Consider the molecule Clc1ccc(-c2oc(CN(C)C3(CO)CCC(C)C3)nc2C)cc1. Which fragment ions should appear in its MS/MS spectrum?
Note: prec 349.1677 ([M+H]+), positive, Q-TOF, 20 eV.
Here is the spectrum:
- s (30-100%): 206.0373 [C11H9ClNO+]
- m (5-30%): 137.0163,156.1392 [C9H18NO+],237.0794 [C12H14ClN2O+],349.1682 [C19H26ClN2O2+]
